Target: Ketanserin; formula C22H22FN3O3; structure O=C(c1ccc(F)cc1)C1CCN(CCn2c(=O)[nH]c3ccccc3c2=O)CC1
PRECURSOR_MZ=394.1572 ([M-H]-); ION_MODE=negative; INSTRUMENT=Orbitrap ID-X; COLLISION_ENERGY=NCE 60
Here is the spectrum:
(161.035 1000) (41.998 443) (160.028 265) (116.038 233) (174.043 180) (145.040 132) (118.029 114) (204.077 88)
